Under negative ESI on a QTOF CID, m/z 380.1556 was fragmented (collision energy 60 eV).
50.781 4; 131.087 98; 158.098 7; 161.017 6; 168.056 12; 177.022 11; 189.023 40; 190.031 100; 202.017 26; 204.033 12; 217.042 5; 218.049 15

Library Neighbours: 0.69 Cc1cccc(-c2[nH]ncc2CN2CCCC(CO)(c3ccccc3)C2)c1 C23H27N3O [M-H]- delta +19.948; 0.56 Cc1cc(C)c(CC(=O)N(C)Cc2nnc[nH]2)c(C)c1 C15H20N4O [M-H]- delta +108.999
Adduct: [M-H]-
Neutral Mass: 381.1608
Candidate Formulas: C13H27ClF3N3O4 (-3.5 ppm), C16H31NO5S2 (-3.9 ppm), C22H24ClN3O (+5.5 ppm); 77 CHNOPSFCl formulas within 10 ppm
Formula: C22H24ClN3O
Fragments: 218.049 C11H9ClN3-, 204.033 C10H7ClN3-, 202.017 C10H5ClN3-, 189.023 C10H6ClN2-, 177.022 C9H6ClN2-, 168.056 C10H6N3-, 158.098 C11H12N-, 131.087 C10H11-
Rdbe: 12
Groups: alcohol; tertiary amine; benzene ring; piperidine; pyrazole; aryl chloride
Smiles: OCC1(c2ccccc2)CCCN(Cc2c[nH]nc2-c2cccc(Cl)c2)C1
